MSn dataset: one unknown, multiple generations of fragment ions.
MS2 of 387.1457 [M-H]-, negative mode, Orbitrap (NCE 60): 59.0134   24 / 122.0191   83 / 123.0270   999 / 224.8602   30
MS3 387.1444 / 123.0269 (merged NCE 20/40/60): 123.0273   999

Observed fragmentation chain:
C22H27O2S2-, minus C15H20O2S gives C7H7S-
Molecular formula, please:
C22H28O2S2
Structure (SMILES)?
C(CCCC(=O)O)C(CCSCc1ccccc1)SCc1ccccc1
